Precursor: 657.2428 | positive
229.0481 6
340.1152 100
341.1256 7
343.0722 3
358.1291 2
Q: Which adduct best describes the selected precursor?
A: [2M+Na]+
Q: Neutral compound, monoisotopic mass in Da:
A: 317.1263
Q: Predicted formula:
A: C17H19NO5
Q: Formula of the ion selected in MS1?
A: C34H38N2NaO10+
Q: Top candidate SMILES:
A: COc1ccc2c(CC(=O)N3CCCCC3C(=O)O)coc2c1
Q: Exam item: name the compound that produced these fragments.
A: 1-[2-(6-methoxy-1-benzofuran-3-yl)acetyl]piperidine-2-carboxylic acid
Q: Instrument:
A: Bruker timsTOF Pro 2
Q: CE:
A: 20 eV
Q: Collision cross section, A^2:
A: 286.6
